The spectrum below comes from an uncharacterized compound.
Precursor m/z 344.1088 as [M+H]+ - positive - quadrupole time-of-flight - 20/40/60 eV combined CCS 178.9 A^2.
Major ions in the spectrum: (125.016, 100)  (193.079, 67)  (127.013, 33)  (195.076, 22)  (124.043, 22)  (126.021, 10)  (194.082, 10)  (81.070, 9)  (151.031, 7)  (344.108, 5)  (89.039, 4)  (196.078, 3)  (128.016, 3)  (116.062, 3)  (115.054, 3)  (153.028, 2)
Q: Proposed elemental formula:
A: C16H22ClNO3S
Q: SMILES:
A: CS(=O)(=O)CCNC(=O)C1(c2cccc(Cl)c2)CCCCC1
Q: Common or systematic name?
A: 1-(3-chlorophenyl)-N-(2-methanesulfonylethyl)cyclohexane-1-carboxamide
